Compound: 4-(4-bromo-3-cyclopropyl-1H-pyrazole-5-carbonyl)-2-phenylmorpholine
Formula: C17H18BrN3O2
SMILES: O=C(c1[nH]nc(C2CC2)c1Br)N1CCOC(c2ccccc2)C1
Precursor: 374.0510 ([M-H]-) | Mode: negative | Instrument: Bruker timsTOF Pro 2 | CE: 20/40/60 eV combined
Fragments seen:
78.920	34
119.050	7
143.945	7
184.972	51
253.992	5
374.050	100
Ion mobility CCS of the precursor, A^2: 183.7
